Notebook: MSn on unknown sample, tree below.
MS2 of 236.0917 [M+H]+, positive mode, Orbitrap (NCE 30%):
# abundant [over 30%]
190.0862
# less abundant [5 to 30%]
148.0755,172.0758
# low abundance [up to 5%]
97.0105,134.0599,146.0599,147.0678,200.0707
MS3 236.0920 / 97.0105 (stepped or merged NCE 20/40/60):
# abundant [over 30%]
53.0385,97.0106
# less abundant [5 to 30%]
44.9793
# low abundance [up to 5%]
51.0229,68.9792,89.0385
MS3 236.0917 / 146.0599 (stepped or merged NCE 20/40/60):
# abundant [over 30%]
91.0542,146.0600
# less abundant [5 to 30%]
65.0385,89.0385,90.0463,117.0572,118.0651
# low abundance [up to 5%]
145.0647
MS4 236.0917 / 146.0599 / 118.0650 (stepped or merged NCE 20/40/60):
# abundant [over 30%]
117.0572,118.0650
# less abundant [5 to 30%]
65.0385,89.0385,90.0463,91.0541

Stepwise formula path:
C12H14NO4+, minus C3H6O3 gives C9H8NO+, minus CO gives C8H8N+
formula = C12H13NO4
smiles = CC(O)(CN1Cc2ccccc2C1=O)C(=O)O
